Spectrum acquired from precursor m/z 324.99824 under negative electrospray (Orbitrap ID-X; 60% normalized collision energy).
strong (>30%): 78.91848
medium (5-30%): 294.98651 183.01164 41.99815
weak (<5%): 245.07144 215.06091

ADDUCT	[M-H]-
FORMULA	C16H11BrN2O
SMILES	O=C1Cc2c([nH]c3ccc(Br)cc23)-c2ccccc2N1
NAME	kenpaullone
